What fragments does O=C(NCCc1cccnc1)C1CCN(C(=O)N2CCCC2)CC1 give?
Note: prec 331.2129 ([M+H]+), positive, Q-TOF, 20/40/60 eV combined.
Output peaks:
strong (>30%): 106.0656 [C7H8N+] 260.1404 [C14H18N3O2+] 331.2136 [C18H27N4O2+]
medium (5-30%): 98.0605 [C5H8NO+] 112.0763 [C6H10NO+] 149.0718 [C8H9N2O+] 216.1505 [C13H18N3+]
